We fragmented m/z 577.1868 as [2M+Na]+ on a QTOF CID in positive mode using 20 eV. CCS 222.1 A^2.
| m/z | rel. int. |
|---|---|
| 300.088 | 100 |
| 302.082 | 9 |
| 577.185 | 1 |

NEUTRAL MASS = 277.0984
FORMULA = C11H19NO5S
FRAGMENTS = 300.088 C11H19NNaO5S+
